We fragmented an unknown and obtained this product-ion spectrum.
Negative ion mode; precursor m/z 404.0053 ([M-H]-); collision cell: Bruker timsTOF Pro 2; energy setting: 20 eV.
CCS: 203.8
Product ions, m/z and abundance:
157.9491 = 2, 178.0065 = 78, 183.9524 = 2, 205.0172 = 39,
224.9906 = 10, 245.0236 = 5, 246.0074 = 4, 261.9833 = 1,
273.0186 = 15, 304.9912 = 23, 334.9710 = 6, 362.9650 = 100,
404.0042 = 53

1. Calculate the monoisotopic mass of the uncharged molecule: 405.0121
2. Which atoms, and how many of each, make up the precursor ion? C16H11ClN5O2S2-
3. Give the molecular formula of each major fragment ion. 362.9650 C13H6ClN5O2S2-, 246.0074 C11H5ClN3O2-, 205.0172 C10H6ClN2O-
4. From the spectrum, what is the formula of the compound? C16H12ClN5O2S2
5. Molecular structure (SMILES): C=CCSc1nnc(NC(=O)c2nn(-c3cccc(Cl)c3)ccc2=O)s1
